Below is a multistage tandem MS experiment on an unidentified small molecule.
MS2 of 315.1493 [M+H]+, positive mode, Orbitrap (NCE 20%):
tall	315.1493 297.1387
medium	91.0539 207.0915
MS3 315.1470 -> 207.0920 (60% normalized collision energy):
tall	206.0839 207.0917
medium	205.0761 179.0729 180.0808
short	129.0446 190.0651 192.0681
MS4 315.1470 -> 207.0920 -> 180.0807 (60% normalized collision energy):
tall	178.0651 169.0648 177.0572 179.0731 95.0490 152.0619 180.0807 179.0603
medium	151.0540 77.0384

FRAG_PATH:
C21H19N2O+ -(C7H8O)-> C14H11N2+ -(CHN)-> C13H10N+
Neutral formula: C21H18N2O
Candidate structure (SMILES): OC(c1ccccc1)c1nc2ccccc2n1Cc1ccccc1
